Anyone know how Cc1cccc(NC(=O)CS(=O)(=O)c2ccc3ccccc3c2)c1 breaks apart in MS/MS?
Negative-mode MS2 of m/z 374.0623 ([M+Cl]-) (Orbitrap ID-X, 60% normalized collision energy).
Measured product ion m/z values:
- BIG PEAKS (>30%): 141.070; 63.962 [O2S-]
- MID-SIZE PEAKS (5-30%): 231.011
